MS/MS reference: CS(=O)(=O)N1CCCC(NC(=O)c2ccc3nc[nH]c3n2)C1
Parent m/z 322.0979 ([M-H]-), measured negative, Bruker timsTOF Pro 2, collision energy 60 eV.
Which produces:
strong (>30%): 118.0403 [C6H4N3-]
medium (5-30%): 91.0308 117.0327 187.0628 [C9H7N4O-]
weak (<5%): 116.0248 [C6H2N3-] 143.0362 [C7H3N4-] 172.0386
Collision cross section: 172.7
